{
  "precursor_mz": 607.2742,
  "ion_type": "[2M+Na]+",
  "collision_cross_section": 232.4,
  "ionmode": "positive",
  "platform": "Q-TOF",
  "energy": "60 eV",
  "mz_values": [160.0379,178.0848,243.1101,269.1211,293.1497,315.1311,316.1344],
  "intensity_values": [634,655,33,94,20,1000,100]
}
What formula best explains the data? C15H20N2O4
Label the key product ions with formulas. 315.1311 C15H20N2NaO4+; 243.1101 C12H16N2NaO2+; 178.0848 C8H13NNaO2+; 160.0379 C7H7NNaO2+
Which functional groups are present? carboxylic acid; amide; pyridine
Structure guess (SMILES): Cc1cccc(C(=O)N(CCC(=O)O)CC2CCCO2)n1
